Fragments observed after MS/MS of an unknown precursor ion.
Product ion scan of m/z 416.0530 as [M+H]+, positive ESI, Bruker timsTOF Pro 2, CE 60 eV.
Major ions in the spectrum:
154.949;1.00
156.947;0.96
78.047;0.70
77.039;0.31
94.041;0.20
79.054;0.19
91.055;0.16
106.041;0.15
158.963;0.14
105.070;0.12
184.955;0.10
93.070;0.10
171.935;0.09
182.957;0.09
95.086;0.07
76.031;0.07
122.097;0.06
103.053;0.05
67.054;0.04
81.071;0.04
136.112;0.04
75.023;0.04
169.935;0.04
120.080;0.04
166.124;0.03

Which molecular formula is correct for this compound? C17H22BrNO4S. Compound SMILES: COc1ccc(Br)cc1S(=O)(=O)N1CC2(CCOCC2)C1C1CC1.
